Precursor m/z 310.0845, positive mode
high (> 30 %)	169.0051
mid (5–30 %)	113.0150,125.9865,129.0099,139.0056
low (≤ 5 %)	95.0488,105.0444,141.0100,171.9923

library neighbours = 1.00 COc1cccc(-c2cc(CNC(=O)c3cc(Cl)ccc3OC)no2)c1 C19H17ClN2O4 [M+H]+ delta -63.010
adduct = [M+H]+
formula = C15H16ClNO4
fragments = 169.0051 C8H6ClO2+, 129.0099 C6H6ClO+, 125.9865 C6H3ClO+, 113.0150 C6H6Cl+, 95.0488 C6H7O+
smiles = COc1ccc(Cl)cc1C(=O)NCC(OC)c1ccco1
instrument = Orbitrap ID-X
collision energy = NCE 60
